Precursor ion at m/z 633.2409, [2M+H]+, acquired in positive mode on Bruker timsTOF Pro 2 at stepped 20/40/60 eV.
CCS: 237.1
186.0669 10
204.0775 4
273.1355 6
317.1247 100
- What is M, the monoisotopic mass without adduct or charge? 316.1172
- Proposed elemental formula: C15H16N4O4
- 2D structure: Cc1cc(-n2cncn2)ccc1C(=O)N1CCOCC1C(=O)O
